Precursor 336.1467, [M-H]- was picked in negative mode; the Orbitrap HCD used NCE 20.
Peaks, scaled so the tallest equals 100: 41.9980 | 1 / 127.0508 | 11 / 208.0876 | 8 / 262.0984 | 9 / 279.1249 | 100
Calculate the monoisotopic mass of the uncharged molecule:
337.1539
Formulas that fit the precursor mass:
C18H19N5O2 (+0.3 ppm), C12H24ClF4N3O (-1.3 ppm), C10H23N7O4S (+2.2 ppm), C12H25Cl2N7 (-2.6 ppm), C16H24N3O3P (-4.6 ppm); 19 CHNOPSFCl formulas within 5 ppm
From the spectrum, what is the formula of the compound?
C18H19N5O2
Structural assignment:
CNC(=O)NCCC(=O)Nc1ccc(-n2ncc3ccccc32)cc1
